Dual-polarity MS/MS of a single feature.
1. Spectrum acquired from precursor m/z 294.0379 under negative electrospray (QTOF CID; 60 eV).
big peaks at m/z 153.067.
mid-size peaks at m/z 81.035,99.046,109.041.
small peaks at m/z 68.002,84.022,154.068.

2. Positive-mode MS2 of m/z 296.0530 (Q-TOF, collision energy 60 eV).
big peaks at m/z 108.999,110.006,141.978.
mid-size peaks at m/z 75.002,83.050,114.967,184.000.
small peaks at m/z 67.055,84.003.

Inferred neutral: 295.0452 from 294.0379 as [M-H]-, 295.0457 from 296.0530 as [M+H]+
Q: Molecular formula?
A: C12H13N3O2S2
Q: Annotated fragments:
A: from the [M-H]- precursor, 99.046 C5H7O2-, 81.035 C5H5O-
Q: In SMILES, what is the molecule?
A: CC1CC(C(=O)Nc2nc(-c3ccsc3)ns2)CO1
Q: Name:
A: 5-methyl-N-[3-(thiophen-3-yl)-1,2,4-thiadiazol-5-yl]oxolane-3-carboxamide
